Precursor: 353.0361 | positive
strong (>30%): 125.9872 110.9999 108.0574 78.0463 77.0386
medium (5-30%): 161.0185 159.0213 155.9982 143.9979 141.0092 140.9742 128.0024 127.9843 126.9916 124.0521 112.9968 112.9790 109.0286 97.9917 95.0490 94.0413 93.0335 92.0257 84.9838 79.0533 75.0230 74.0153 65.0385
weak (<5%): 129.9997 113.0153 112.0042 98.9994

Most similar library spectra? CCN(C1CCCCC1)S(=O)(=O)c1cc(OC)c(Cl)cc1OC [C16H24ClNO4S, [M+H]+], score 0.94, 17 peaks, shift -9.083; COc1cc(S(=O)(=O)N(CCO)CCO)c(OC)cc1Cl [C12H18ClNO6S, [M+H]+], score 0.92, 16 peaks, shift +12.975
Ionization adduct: [M+H]+
Write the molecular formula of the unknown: C15H13ClN2O4S
Report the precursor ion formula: C15H14ClN2O4S+
SMILES: COc1cc(S(=O)(=O)n2cnc3ccccc32)c(OC)cc1Cl
Which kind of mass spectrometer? Bruker timsTOF Pro 2
CE: 60 eV
CCS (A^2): 174.8
